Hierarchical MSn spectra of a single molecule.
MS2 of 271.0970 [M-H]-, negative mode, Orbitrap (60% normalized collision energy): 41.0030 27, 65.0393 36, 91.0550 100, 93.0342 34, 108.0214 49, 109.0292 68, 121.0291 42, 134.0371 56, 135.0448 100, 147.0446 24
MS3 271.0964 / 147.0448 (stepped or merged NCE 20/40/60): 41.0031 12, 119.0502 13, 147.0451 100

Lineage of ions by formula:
C16H15O4-, minus C7H8O2 gives C9H7O2-
1. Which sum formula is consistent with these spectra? C16H16O4
2. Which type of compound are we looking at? Isoflavonoids / O-methylated isoflavonoids
3. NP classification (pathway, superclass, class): Shikimates and Phenylpropanoids; Isoflavonoids
4. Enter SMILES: COc1ccc(C2COc3cc(O)ccc3C2)c(O)c1
5. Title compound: (-)-Vestitol
6. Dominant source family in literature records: Fabaceae
